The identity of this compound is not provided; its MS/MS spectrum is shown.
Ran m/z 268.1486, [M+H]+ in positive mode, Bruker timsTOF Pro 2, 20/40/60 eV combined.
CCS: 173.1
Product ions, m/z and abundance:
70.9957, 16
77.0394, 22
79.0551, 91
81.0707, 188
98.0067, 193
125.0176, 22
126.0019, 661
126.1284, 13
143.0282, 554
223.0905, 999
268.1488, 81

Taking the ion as [M+H]+, the neutral mass is 268.1486 - 1.0073 = 267.1413 Da.
My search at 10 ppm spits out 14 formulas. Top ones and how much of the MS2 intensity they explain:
C8H16F3N7 -2.3 ppm, 67%
C13H21N3OS +3.0 ppm, 100%
C10H19F2N3O3 +7.0 ppm, 96%
C15H22ClNO +8.7 ppm, 68%
The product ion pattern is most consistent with C13H21N3OS (mass error +3.0 ppm, RDBE 5).
Main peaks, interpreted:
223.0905 C11H15N2OS+, loss of dimethylamine or ethylamine (C2H7N)
143.0282 C5H7N2OS+, loss of C8H15N
126.0019 C5H4NOS+, loss of C8H18N2
98.0067 C4H4NS+, loss of C9H18N2O
81.0707 C6H9+, loss of C7H13N3OS
79.0551 C6H7+, loss of C7H15N3OS
Interpreted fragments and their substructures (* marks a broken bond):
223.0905 *C1CCC(NC(=O)c2cc(C)sn2)CC1
143.0282 *NC(=O)c1cc(C)sn1
126.0019 *C(=O)c1cc(C)sn1
98.0067 *c1cc(C)sn1
Structure: Cc1cc(C(=O)NC2CCC(N(C)C)CC2)ns1 (C13H21N3OS).
